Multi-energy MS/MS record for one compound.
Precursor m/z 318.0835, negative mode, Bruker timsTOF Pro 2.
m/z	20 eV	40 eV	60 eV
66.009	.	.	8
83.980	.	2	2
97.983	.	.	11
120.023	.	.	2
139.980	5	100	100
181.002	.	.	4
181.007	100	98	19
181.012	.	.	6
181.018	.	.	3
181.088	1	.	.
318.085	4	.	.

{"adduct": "[M-H]-", "fragments": "181.007 C5H3N5OS-", "formula": "C14H14FN5OS", "smiles": "CCC(Sc1nnc2nc(O)c(C)nn12)c1ccc(F)cc1"}
